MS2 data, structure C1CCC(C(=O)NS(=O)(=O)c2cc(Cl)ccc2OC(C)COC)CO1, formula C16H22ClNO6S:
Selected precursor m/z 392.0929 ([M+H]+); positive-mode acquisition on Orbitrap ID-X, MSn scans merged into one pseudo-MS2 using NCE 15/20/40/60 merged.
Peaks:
**small peaks, ≤ 5 %** 41.0386,263.0171
**mid-size peaks, 5–30 %** 43.0178,45.0334,57.0697,67.0540,131.0707
**big peaks, > 30 %** 73.0648,85.0647,113.0599
